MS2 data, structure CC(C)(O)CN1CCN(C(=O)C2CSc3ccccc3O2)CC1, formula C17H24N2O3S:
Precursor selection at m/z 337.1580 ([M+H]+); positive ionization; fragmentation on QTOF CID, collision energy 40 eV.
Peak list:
**MINOR (<5%)** 82.0654 [C5H8N+] 98.0606 [C5H8NO+] 213.1603 [C11H21N2O2+]
**INTERMEDIATE (5-30%)** 98.0971 [C6H12N+] 123.0269 [C7H7S+] 141.1394 [C8H17N2+] 151.0219 [C8H7OS+] 152.1075 [C9H14NO+] 319.1485 [C17H23N2O2S+]
**DOMINANT (>30%)** 124.0763 [C7H10NO+] 195.1498 [C11H19N2O+]
Ion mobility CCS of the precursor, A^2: 180.2
